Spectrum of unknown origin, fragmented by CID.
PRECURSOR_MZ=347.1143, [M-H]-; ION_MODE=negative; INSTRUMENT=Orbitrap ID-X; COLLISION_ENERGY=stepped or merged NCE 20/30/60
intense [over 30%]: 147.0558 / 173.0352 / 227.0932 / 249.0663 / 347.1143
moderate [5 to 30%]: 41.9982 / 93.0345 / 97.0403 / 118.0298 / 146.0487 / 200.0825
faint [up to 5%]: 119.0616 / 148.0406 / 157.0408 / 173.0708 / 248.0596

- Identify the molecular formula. C19H16N4O3
- Which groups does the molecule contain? amide; lactam; benzene ring; pyrazole
- Best-matching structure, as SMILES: c1ccc(C(=O)Nc2ccc3c(c2)CC(=O)N3)c(Oc2cnn(C)c2)c1
